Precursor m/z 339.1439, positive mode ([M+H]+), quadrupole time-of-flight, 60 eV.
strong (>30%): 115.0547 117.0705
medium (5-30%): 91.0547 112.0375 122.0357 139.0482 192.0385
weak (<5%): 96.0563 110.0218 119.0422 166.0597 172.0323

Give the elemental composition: C16H17F3N4O. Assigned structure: CN(C(=O)Nc1cnn(CC(F)(F)F)c1)C1CCc2ccccc21.
